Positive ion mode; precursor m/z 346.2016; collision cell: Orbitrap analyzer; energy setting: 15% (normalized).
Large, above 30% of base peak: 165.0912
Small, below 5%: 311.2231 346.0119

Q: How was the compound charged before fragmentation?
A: [M+NH4]+
Q: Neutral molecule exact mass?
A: 328.1675
Q: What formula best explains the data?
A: C20H24O4
Q: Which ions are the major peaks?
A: 165.0912 C10H13O2+
Q: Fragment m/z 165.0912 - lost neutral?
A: C10H15NO2
Q: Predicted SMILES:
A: C=CCc1ccc(OC(C)Cc2ccc(O)c(OC)c2)c(OC)c1
